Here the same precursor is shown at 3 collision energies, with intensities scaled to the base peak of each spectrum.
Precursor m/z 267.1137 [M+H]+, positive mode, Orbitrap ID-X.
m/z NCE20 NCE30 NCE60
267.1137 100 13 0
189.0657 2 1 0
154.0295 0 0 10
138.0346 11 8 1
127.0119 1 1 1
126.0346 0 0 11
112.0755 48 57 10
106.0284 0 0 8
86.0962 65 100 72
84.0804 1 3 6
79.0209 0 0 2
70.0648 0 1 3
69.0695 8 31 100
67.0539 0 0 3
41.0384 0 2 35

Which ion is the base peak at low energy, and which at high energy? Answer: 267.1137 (C13H16FN2O3+) and 69.0695 (C5H9+), respectively.
FORMULA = C13H15FN2O3
SMILES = O=C(O)c1ccc(NC(=O)N2CCCCC2)c(F)c1
